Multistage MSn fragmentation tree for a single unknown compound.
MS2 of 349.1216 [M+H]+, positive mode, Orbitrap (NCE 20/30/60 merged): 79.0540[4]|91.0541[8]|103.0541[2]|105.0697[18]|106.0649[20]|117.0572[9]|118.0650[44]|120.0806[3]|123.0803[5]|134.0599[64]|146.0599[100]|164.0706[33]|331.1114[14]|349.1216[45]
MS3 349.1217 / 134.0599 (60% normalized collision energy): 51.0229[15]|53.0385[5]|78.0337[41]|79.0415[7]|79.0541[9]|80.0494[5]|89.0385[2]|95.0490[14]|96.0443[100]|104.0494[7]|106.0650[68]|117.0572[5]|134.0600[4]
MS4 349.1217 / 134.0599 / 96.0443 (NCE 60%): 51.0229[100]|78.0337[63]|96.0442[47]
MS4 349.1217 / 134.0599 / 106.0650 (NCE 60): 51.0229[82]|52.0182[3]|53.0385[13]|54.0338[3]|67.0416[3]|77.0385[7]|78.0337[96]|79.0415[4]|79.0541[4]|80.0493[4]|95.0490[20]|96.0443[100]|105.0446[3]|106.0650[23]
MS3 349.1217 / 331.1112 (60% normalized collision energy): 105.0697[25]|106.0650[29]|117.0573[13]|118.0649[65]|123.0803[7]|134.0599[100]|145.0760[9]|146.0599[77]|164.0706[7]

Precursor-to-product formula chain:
C17H21N2O4S+, minus C9H13NO3S gives C8H8NO+, minus C3H2 gives C5H6NO+
C17H21N2O4S+, minus C9H13NO3S gives C8H8NO+, minus CO gives C7H8N+
C17H21N2O4S+, minus H2O gives C17H19N2O3S+
Formula	C17H20N2O4S
Smiles	Cc1ccc(C)c(S(=O)(=O)NCC(Cc2ccccn2)C(=O)O)c1
